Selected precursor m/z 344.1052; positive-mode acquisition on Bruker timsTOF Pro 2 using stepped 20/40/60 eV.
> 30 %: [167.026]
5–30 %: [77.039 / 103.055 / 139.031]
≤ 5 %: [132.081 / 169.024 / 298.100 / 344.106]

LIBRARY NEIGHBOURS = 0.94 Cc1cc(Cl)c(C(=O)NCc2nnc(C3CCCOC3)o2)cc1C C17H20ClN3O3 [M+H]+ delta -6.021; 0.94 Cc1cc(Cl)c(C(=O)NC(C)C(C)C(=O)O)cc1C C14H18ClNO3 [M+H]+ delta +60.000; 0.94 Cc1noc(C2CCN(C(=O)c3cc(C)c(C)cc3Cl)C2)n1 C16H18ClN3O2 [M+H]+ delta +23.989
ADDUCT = [M+H]+
NEUTRAL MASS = 343.0975
FORMULA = C19H18ClNO3
PRECURSOR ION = C19H19ClNO3+
FRAGMENTS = 167.026 C9H8ClO+, 139.031 C8H8Cl+, 103.055 C8H7+, 77.039 C6H5+
SMILES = Cc1cc(Cl)c(C(=O)N2CCC(C(=O)O)c3ccccc32)cc1C
NAME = 1-(2-chloro-4,5-dimethylbenzoyl)-1,2,3,4-tetrahydroquinoline-4-carboxylic acid
